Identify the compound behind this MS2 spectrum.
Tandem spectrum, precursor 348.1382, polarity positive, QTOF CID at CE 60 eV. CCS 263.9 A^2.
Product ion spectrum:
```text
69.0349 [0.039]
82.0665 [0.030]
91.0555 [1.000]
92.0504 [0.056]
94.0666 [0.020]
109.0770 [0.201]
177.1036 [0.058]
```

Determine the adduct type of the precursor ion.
[M+H]+
Provide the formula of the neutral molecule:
C17H21N3O3S
Structure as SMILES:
Cc1ccc(S(=O)(=O)NC2(c3noc(C4CC4)n3)CCCC2)cc1
Name:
N-[1-(5-cyclopropyl-1,2,4-oxadiazol-3-yl)cyclopentyl]-4-methylbenzene-1-sulfonamide
